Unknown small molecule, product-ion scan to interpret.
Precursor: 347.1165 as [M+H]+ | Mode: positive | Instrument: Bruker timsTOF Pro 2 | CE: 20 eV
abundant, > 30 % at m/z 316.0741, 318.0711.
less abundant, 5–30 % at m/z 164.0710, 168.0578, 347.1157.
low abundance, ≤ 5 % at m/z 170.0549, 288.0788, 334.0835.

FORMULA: C18H19ClN2O3
NAME: 3-{[(2-chlorophenyl)(ethyl)carbamoyl]methoxy}-N-methylbenzamide
SMILES: CCN(C(=O)COc1cccc(C(=O)NC)c1)c1ccccc1Cl
